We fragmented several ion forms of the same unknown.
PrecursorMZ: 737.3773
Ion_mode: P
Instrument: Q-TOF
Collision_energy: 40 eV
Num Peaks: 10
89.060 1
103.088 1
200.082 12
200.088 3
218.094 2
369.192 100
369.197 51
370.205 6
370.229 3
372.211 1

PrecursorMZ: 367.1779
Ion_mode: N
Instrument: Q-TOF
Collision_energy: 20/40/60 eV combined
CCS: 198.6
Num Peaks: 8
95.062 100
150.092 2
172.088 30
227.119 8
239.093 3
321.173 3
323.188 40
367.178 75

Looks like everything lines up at 368.1850 from 737.3773 as [2M+H]+; 368.1852 from 367.1779 as [M-H]- neutral.
1. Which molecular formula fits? C20H24N4O3
2. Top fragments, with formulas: from the [2M+H]+ precursor, 369.192 C20H25N4O3+, 200.082 C11H10N3O+
3. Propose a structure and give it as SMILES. Cc1cc(C)n(-c2ccc(C(=O)N3C(C(=O)O)CC4CCCCC43)cn2)n1
4. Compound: 1-[6-(3,5-dimethyl-1H-pyrazol-1-yl)pyridine-3-carbonyl]-octahydro-1H-indole-2-carboxylic acid
